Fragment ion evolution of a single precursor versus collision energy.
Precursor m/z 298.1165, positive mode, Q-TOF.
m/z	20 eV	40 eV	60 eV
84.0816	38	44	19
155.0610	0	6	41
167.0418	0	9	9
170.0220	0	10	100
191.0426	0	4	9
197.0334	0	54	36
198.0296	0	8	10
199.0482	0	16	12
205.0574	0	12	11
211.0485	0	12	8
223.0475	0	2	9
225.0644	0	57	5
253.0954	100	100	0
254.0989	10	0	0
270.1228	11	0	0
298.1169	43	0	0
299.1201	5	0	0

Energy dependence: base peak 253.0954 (C13H12F3N2+) at low CE -> 170.0220 (C8H3F3N+) at high CE.
{"adduct": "[M+H]+", "fragments": "270.1228 C13H15F3N3+, 253.0954 C13H12F3N2+, 225.0644 C11H8F3N2+, 211.0485 C10H6F3N2+, 205.0574 C11H7F2N2+, 199.0482 C9H6F3N2+, 197.0334 C9H4F3N2+, 170.0220 C8H3F3N+", "formula": "C14H14F3N3O", "smiles": "N#Cc1ccc(NC2CCCCNC2=O)cc1C(F)(F)F"}
